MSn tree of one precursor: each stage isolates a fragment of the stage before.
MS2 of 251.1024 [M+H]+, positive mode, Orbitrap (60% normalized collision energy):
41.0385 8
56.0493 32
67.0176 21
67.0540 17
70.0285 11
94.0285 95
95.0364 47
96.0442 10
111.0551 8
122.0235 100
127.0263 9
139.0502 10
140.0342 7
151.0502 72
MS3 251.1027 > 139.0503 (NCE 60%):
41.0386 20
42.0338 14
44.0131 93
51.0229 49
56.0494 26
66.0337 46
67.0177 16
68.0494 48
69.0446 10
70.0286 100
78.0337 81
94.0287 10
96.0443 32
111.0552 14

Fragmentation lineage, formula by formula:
C12H15N2O4+ -(C6H8O2)-> C6H7N2O2+
Formula	C12H14N2O4
Smiles	O=C(NCC1(C(=O)O)CCC1)c1cc[nH]c(=O)c1
